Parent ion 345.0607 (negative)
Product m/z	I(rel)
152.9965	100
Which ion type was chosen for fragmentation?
[M+HCOO]-
Neutral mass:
300.0625
Elemental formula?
C11H13ClN4O4
Enter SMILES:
CC1(O)C(O)C(CO)OC1n1cnc2c(Cl)ncnc21
Which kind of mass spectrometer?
Orbitrap ID-X
CE:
NCE 20%
